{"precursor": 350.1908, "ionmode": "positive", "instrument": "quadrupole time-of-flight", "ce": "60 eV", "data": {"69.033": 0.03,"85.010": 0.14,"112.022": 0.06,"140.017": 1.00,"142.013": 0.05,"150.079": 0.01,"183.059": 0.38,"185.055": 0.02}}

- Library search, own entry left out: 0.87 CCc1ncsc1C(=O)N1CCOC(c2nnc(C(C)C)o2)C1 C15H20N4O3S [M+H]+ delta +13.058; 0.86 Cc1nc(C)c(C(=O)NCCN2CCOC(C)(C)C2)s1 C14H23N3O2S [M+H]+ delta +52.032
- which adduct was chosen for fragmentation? [M+H]+
- Possible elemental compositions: C12H26F3N3O5 (+3.1 ppm), C18H27N3O2S (+3.2 ppm), C15H25F2N3O4 (+6.3 ppm); 36 CHNOPSFCl formulas within 10 ppm
- Deduce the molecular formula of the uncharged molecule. C18H27N3O2S
- Precursor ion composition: C18H28N3O2S+
- Write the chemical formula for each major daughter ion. 183.059 C8H11N2OS+, 140.017 C6H6NOS+, 112.022 C5H6NS+, 69.033 C4H5O+
- How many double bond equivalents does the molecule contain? 7
- Annotated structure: Cc1cc(NC(=O)C2CC2)sc1C(=O)NCCN(C(C)C)C1CC1
